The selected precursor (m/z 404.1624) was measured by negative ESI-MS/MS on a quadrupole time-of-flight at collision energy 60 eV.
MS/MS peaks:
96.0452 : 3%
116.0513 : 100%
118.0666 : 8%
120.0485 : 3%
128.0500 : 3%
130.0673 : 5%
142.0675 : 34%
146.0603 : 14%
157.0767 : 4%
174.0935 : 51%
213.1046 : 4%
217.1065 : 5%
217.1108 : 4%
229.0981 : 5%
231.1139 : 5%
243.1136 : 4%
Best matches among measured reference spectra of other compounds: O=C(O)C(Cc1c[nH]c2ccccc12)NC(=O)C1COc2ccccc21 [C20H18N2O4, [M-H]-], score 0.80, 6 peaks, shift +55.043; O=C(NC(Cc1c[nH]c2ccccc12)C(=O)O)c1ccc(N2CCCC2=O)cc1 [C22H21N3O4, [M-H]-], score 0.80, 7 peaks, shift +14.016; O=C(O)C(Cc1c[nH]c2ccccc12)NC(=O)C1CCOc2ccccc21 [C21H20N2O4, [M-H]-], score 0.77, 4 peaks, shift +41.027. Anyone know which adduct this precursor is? [M-H]-. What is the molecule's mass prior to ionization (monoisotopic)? 405.1689. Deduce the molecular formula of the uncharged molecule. C23H23N3O4. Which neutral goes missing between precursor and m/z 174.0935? C12H10N2O3. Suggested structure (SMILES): O=C(NC(Cc1c[nH]c2ccccc12)C(=O)O)c1ccc(N2CCCCC2=O)cc1. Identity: (2S)-3-(1H-indol-3-yl)-2-{[4-(2-oxopiperidin-1-yl)phenyl]formamido}propanoic acid.
